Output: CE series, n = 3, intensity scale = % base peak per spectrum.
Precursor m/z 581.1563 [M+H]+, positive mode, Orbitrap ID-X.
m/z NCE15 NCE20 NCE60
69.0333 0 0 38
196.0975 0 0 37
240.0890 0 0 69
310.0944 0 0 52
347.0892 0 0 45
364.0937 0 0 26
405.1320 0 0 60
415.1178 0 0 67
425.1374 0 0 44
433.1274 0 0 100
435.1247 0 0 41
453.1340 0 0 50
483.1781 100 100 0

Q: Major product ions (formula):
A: 483.1781 C23H24FN6O5+; 69.0333 C4H5O+
Q: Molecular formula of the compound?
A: C23H26FN6O9P
Q: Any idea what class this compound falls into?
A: Benzene and substituted derivatives / Aniline and substituted anilines
Q: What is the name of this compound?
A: Fostamatinib
Q: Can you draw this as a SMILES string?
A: COc1cc(Nc2ncc(F)c(Nc3ccc4c(n3)N(COP(=O)(O)O)C(=O)C(C)(C)O4)n2)cc(OC)c1OC
